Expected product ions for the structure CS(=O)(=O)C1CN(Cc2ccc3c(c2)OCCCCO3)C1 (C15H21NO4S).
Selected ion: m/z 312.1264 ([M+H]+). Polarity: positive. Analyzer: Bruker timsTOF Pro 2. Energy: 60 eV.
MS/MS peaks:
135.045 : 0.583, 123.045 : 1.000
105.034 : 0.215, 95.050 : 0.031
79.055 : 0.066, 77.039 : 0.366
